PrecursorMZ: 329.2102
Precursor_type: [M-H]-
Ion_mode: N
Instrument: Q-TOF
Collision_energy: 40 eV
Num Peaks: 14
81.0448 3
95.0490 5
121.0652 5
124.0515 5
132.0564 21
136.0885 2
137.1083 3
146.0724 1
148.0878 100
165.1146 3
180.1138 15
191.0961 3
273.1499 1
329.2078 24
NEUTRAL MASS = 330.2168
FORMULA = C17H26N6O
FRAGMENTS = 180.1138 C9H14N3O-; 148.0878 C8H10N3-; 137.1083 C8H13N2-; 132.0564 C7H6N3-; 124.0515 C5H6N3O-; 95.0490 C6H7O-; 81.0448 C4H5N2-
RDBE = 8
SMILES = Cc1nc(C2CCCCN2C(=O)c2cn(C(C)(C)C)nc2C)n[nH]1
